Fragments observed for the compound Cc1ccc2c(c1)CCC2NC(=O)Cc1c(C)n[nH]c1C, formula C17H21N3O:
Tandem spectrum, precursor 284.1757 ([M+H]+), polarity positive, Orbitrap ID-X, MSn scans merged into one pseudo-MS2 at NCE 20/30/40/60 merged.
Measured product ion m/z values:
(42.034, 89) [C2H4N+]
(65.039, 123)
(68.049, 70) [C4H6N+]
(69.057, 24) [C4H7N+]
(89.038, 23) [C7H5+]
(91.054, 489) [C7H7+]
(109.076, 579) [C6H9N2+]
(115.054, 237) [C9H7+]
(116.062, 207) [C9H8+]
(128.062, 27) [C10H8+]
(129.070, 65) [C10H9+]
(131.086, 999) [C10H11+]
(137.071, 74) [C7H9N2O+]
(154.097, 195) [C7H12N3O+]
(284.176, 752) [C17H22N3O+]
